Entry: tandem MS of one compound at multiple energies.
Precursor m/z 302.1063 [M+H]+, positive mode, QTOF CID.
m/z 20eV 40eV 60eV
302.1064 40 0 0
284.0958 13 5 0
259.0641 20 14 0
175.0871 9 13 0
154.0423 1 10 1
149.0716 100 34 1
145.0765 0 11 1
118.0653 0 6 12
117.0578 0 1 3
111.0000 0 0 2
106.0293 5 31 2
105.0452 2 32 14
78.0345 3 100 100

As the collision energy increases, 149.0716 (C8H9N2O+) gives way to 78.0345 (C5H4N+) as the dominant ion.
Which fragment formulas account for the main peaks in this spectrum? 284.0958 C16H15ClN3+; 259.0641 C14H12ClN2O+; 175.0871 C10H11N2O+; 149.0716 C8H9N2O+; 145.0765 C9H9N2+; 118.0653 C8H8N+; 106.0293 C6H4NO+; 105.0452 C6H5N2+. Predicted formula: C16H16ClN3O. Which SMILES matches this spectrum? O=C(c1ccccn1)N1CCN(c2cccc(Cl)c2)CC1.
